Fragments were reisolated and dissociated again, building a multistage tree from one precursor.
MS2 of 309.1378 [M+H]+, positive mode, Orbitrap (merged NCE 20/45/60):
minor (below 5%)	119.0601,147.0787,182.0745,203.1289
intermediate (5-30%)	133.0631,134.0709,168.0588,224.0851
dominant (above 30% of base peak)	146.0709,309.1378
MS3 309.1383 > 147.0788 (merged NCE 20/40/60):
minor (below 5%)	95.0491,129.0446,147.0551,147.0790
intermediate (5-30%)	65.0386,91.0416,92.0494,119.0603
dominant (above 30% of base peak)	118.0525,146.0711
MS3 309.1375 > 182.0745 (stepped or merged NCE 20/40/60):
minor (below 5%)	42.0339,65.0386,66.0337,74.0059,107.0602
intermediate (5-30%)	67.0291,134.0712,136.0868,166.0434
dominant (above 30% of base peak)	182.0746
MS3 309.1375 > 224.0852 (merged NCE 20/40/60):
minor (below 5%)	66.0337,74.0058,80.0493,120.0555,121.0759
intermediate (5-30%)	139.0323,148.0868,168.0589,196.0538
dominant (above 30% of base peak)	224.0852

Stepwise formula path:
C14H21N4O2S+ -(C6H12NO2S)-> C8H9N3+
So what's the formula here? C14H20N4O2S
Structure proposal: CCCS(=O)(=O)N1CCN(c2nc3ccccc3[nH]2)CC1
